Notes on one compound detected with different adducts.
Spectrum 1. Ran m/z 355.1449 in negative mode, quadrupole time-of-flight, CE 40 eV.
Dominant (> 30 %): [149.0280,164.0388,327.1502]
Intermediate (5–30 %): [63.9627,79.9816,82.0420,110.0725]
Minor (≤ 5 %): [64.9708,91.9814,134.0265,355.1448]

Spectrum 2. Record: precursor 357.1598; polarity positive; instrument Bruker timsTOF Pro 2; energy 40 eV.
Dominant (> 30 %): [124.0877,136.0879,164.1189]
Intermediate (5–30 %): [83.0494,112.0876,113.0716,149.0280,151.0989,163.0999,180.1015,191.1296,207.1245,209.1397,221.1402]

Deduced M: 356.1522 from 355.1449 as [M-H]-, 356.1525 from 357.1598 as [M+H]+.
1. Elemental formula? C15H24N4O4S
2. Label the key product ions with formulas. from the [M-H]- precursor, 327.1502 C14H23N4O3S-; 164.0388 C5H10NO3S-; 149.0280 C5H9O3S-; 82.0420 C3H4N3-; 63.9627 O2S-
3. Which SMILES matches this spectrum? CCn1nccc1N1CCCC(NS(=O)(=O)CC2CCOC2)C1=O
